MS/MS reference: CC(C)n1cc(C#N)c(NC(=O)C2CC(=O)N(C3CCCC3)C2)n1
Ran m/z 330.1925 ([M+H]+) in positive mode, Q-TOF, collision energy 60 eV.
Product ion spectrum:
strong (>30%): 109.0515 121.0514 135.0311 145.0516 163.0622
medium (5-30%): 84.0452 98.0976 133.0514
CCS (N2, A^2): 181.7
